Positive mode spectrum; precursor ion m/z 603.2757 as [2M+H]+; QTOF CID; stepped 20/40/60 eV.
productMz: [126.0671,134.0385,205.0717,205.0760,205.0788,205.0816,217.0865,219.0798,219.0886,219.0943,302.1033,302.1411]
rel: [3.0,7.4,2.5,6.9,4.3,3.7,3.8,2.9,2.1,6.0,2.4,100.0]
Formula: C15H16FN5O
Fragments: 302.1411 C15H17FN5O+, 217.0865 C11H10FN4+, 134.0385 C8H5FN+
Groups: tertiary amine; nitrile; benzene ring; morpholine; aryl fluoride
Name: 3-fluoro-4-{[2-(4-methyl-4H-1,2,4-triazol-3-yl)morpholin-4-yl]methyl}benzonitrile
Smiles: Cn1cnnc1C1CN(Cc2ccc(C#N)cc2F)CCO1
